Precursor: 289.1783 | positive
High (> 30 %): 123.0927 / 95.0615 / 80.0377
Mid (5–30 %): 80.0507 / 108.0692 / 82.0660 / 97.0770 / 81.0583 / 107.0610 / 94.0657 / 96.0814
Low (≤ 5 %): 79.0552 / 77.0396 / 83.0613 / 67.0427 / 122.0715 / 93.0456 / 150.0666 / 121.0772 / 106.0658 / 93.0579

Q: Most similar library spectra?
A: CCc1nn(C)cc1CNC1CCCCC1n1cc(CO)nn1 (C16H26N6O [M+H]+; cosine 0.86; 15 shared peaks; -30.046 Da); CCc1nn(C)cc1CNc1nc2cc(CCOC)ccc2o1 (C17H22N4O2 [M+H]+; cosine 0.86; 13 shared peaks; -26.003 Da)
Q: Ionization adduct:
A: [M+H]+
Q: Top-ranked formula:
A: C14H20N6O
Q: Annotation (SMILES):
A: CN(C)c1cnc(C(=O)NC(C)c2cnn(C)c2C)cn1
Q: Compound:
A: N-[1-(1,5-dimethyl-1H-pyrazol-4-yl)ethyl]-5-(dimethylamino)pyrazine-2-carboxamide
Q: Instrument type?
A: Bruker timsTOF Pro 2
Q: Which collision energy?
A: 60 eV
